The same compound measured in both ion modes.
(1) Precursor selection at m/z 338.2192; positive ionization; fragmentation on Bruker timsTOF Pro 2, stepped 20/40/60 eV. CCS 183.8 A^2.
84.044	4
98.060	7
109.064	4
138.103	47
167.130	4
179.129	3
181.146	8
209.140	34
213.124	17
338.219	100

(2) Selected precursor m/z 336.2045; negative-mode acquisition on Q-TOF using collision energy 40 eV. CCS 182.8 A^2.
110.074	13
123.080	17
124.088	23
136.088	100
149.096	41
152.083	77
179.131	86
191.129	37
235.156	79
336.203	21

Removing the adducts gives 337.2119 from 338.2192 as [M+H]+; 337.2118 from 336.2045 as [M-H]-.
Formula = C16H27N5O3
Fragments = from the [M-H]- precursor, 235.156 C12H19N4O-, 191.129 C10H15N4-, 179.131 C9H15N4-, 152.083 C7H10N3O-, 136.088 C7H10N3-
Smiles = CCCc1n[nH]c(C2CN(CC(=O)NCC3CCOC3)CCO2)n1
